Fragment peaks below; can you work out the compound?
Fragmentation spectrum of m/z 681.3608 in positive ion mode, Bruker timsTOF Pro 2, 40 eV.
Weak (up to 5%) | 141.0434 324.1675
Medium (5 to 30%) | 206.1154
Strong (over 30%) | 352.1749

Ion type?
[2M+Na]+
Mass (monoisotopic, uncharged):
329.1852
Deduce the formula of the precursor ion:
C34H46N10NaO4+
Write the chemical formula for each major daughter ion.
352.1749 C17H23N5NaO2+; 206.1154 C10H17NNaO2+
Give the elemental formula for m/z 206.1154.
C10H17NNaO2+
Suggest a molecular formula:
C17H23N5O2
Compute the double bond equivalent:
9
Which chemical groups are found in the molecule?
ester; secondary amine; benzene ring
Top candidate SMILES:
CCOC(=O)C1(NCc2nnnn2-c2ccccc2)CCCCC1
Can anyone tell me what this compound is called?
ethyl 1-{[(1-phenyl-1H-1,2,3,4-tetrazol-5-yl)methyl]amino}cyclohexane-1-carboxylate
